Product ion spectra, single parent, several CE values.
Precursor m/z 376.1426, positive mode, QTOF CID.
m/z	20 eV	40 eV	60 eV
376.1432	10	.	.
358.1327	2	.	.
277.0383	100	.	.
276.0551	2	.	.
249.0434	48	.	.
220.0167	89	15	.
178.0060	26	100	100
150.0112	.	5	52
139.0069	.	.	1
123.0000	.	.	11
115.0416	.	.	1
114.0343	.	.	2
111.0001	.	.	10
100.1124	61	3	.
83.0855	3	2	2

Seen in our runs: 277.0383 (C13H10ClN2O3+) tops the low-energy scan, 178.0060 (C9H5ClNO+) tops the high-energy scan.
Adduct: [M+H]+
Fragments: 277.0383 C13H10ClN2O3+; 249.0434 C12H10ClN2O2+; 220.0167 C11H7ClNO2+; 178.0060 C9H5ClNO+; 150.0112 C8H5ClN+; 111.0001 C6H4Cl+; 100.1124 C6H14N+
Formula: C19H22ClN3O3
Name: 2-{[3-(2-chlorophenyl)-5-methyl-1,2-oxazol-4-yl]formamido}-N-cyclohexylacetamide
Smiles: Cc1onc(-c2ccccc2Cl)c1C(=O)NCC(=O)NC1CCCCC1
